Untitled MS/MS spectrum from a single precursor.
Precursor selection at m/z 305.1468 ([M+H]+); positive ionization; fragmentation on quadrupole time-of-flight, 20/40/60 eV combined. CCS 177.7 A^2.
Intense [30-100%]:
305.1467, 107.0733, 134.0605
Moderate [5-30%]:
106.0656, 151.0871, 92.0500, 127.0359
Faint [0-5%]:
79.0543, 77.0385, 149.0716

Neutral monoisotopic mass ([M+H]+): 305.1468 - 1.0073 = 304.1395 Da
Accurate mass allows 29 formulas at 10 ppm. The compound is C17H18F2N2O (+2.6 ppm, 9 rings plus double bonds).
Candidate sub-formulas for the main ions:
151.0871 C8H11N2O+, loss of C9H8F2
134.0605 C8H8NO+, loss of C9H11F2N
107.0733 C7H9N+, loss of C10H10F2NO
106.0656 C7H8N+, loss of C10H11F2NO
92.0500 C6H6N+, loss of C11H13F2NO
Suggested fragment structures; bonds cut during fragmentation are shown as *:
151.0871 *NC(=O)Cc1ccc(C)nc1
134.0605 *C(=O)Cc1ccc(C)nc1
107.0733 *Cc1ccc(C)nc1
106.0656 *Cc1ccc(C)nc1
Output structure CCC(NC(=O)Cc1ccc(C)nc1)c1cc(F)ccc1F, formula C17H18F2N2O.
